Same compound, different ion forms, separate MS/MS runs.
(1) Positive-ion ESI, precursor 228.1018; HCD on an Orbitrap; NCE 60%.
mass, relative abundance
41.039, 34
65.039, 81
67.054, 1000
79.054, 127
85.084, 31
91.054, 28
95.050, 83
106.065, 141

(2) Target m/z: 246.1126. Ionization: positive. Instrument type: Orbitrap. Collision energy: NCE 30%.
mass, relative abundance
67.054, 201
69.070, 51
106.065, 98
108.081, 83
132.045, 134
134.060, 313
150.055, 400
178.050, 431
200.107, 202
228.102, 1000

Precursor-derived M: 245.1051 from 228.1018 as [M+H-H2O]+, 245.1053 from 246.1126 as [M+H]+.
Formula: C14H15NO3
Fragments: from the [M+H]+ precursor, 228.102 C14H14NO2+; 200.107 C13H14NO+; 178.050 C9H8NO3+; 150.055 C8H8NO2+; 134.060 C8H8NO+
Smiles: Cc1ccc(NC(=O)C2CC=CC2)cc1C(=O)O
